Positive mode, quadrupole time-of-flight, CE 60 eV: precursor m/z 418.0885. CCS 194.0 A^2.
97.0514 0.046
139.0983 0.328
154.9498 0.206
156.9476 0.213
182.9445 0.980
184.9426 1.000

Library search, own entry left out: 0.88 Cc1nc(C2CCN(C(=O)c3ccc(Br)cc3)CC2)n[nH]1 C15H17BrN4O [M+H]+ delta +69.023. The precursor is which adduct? [M+H]+. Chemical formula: C18H20BrN5O2. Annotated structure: C(=O)(c1ccc(Br)cc1)N1CCCC1C(=O)Nc1nnc2n1CCCC2.
